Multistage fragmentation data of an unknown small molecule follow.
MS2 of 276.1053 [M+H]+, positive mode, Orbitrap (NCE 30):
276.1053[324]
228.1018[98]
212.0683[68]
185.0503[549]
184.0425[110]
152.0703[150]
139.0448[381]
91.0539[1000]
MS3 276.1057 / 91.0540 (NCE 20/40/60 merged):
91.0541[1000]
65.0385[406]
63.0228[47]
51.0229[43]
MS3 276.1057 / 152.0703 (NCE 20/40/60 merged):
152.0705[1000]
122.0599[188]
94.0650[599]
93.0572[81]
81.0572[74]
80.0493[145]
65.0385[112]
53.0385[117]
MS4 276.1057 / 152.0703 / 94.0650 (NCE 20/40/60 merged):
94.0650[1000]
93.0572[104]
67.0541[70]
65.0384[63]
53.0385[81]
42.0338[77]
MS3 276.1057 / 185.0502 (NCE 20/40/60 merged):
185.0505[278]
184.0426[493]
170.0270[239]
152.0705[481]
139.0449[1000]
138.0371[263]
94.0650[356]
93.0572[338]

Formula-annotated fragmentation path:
C15H18NO2S+, minus C8H11NO2S gives C7H7+
C15H18NO2S+, minus C7H8S gives C8H10NO2+, minus C2H2O2 gives C6H8N+
C15H18NO2S+, minus C7H7 gives C8H11NO2S+
formula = C15H17NO2S
smiles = COc1cc(C)nc(OC)c1SCc1ccccc1
